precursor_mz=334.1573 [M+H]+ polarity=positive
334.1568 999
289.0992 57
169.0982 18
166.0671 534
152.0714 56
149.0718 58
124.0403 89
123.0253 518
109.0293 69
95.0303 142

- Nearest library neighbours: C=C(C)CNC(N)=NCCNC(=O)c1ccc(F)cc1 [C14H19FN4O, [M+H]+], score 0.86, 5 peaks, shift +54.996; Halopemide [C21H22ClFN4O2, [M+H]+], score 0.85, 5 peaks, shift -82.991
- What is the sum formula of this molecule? C17H20FN3O3
- Annotated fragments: 289.0992 C15H14FN2O3+; 166.0671 C9H9FNO+; 123.0253 C7H4FO+; 95.0303 C6H4F+
- Groups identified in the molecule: amide, tertiary amine, benzene ring, furan, aryl fluoride
- Report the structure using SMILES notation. CN(C)Cc1ccoc1C(=O)NCCNC(=O)c1ccc(F)cc1
- Instrument: Bruker timsTOF Pro 2
- Energy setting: 20/40/60 eV combined
- Collision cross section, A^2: 176.0
